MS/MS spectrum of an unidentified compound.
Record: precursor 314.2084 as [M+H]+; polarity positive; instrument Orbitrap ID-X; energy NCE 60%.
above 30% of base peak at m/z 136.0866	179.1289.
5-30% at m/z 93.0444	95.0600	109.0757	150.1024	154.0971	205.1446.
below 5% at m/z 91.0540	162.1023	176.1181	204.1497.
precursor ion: C16H24N7+
formula: C16H23N7
rdbe: 9
groups: aniline nitrogen; piperazine; pyrimidine
smiles: Cc1cc(N(C)C)nc(N2CCN(c3nccnc3C)CC2)n1
name: N,N,6-trimethyl-2-[4-(3-methylpyrazin-2-yl)piperazin-1-yl]pyrimidin-4-amine
